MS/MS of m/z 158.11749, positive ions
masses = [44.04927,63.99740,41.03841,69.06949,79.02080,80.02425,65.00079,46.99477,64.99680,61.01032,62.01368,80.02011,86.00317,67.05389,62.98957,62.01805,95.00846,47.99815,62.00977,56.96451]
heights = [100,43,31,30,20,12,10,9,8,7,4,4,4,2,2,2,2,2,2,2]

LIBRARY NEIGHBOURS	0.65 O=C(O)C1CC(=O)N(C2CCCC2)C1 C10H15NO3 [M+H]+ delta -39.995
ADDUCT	[M+H]+
FORMULA	C8H15NO2
FRAGMENTS	69.06949 C5H9+; 44.04927 C2H6N+; 41.03841 C3H5+
RDBE	2
SMILES	CC(NC1CCCC1)C(=O)O
INSTRUMENT	Orbitrap ID-X
COLLISION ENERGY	NCE 60
